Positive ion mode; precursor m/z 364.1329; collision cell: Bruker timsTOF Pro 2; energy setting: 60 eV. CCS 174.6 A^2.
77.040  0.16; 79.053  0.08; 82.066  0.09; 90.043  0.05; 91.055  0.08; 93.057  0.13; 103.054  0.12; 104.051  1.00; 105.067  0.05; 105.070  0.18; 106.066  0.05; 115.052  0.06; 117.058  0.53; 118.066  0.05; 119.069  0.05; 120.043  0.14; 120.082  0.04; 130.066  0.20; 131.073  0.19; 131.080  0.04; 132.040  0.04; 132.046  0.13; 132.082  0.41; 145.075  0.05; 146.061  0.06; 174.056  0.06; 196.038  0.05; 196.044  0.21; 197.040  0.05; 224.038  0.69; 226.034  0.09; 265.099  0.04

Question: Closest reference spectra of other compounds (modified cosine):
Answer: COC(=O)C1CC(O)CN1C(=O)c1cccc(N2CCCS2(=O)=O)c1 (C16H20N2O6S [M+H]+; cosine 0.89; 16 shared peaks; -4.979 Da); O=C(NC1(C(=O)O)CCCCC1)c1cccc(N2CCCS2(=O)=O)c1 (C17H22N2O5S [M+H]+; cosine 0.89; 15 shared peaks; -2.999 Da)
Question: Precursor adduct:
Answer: [M+H]+
Question: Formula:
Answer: C17H21N3O4S
Question: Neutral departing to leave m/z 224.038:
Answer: C7H12N2O
Question: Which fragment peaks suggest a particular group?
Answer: 77.040 = phenyl
Question: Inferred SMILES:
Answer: O=C1CC2CCC(CN1)N2C(=O)c1cccc(N2CCCS2(=O)=O)c1
